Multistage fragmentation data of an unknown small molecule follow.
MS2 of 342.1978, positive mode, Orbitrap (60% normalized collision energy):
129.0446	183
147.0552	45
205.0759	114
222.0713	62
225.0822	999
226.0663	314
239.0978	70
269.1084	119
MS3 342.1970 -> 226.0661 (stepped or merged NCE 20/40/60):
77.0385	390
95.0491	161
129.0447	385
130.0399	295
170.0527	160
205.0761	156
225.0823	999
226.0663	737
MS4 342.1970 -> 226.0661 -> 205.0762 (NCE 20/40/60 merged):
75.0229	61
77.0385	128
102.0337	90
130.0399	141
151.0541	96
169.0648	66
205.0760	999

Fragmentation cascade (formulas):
C20H25FN3O+ -(C6H16N2)-> C14H9FNO+
ADDUCT	[M+H]+
FORMULA	C20H24FN3O
SMILES	CCN(CC)CCN1C(=O)c2ccccc2NC1c1cccc(F)c1
